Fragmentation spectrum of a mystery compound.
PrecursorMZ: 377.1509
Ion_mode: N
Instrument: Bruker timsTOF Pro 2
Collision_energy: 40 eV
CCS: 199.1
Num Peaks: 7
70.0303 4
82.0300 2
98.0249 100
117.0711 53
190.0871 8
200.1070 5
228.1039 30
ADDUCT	[M-H]-
FORMULA	C22H22N2O4
SMILES	O=C(O)C1CN(C(=O)C2CC(=O)N(c3ccccc3)C2)CC1c1ccccc1
